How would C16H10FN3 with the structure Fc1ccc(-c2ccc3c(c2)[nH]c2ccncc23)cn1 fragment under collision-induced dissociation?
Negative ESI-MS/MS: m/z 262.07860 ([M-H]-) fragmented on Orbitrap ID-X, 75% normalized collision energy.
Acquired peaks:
262.07754:100
260.06195:47
191.06087:46
242.07159:22
215.06062:21
236.06181:19
167.06091:14
235.06674:13
240.05565:13
216.05626:12
50.00312:10
165.04550:7
